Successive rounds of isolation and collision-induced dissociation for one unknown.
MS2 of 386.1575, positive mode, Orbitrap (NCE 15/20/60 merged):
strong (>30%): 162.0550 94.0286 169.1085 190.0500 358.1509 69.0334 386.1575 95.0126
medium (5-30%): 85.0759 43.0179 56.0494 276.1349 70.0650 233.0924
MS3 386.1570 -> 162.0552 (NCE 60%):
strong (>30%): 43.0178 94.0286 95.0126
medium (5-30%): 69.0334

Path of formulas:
C17H20N7O4+ -(C8H12N6O2)-> C9H8NO2+
- Adduct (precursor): [M+H]+
- what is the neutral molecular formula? C17H19N7O4
- Structure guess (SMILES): n1ncn(CC(=O)N2CCN(C(=O)Cc3nc(-c4ccco4)oc3C)CC2)n1
